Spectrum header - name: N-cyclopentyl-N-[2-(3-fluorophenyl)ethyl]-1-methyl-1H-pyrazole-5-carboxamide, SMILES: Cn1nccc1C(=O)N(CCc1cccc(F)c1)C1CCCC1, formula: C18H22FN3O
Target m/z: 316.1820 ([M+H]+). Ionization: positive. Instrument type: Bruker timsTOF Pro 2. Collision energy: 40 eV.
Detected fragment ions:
69.070;101 / 82.053;29 / 83.061;499 / 95.061;33 / 96.069;29 / 98.097;22 / 103.055;247 / 109.040;999 / 123.061;612 / 126.067;23 / 138.068;27 / 166.067;44 / 248.120;406 / 316.183;149
